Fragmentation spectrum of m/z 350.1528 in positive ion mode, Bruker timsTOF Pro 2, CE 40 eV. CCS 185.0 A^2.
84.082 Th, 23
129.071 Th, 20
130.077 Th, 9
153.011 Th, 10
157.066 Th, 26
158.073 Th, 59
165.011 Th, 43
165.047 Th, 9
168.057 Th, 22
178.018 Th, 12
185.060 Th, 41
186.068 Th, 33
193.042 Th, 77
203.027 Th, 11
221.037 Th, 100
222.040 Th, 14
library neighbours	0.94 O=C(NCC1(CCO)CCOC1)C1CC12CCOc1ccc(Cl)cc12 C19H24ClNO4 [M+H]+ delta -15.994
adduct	[M+H]+
neutral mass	349.1445
candidate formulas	C19H24ClNO3 (+3.0 ppm), C15H22F3N3OS (+5.6 ppm), C18H21F2N3S (+8.9 ppm); 59 CHNOPSFCl formulas within 10 ppm
formula	C19H24ClNO3
fragments	221.037 C12H10ClO2+, 193.042 C11H10ClO+, 165.011 C9H6ClO+
smiles	CCOC1CCN(C(=O)C2CC23CCOc2ccc(Cl)cc23)CC1
name	1-{[(3'R,4S)-6-chloro-2,3-dihydrospiro[1-benzopyran-4,1'-cyclopropan]-3'-yl]carbonyl}-4-ethoxypiperidine
